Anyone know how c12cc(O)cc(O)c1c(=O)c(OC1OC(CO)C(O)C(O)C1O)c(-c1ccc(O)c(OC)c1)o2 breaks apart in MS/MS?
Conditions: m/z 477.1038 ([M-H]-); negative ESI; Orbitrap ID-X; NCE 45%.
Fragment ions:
243.0285 361
257.0439 174 C14H9O5-
271.0230 458 C14H7O6-
285.0387 442 C15H9O6-
286.0466 155 C15H10O6-
299.0178 116 C15H7O7-
300.0256 56 C15H8O7-
314.0412 999 C16H10O7-
315.0494 101 C16H11O7-
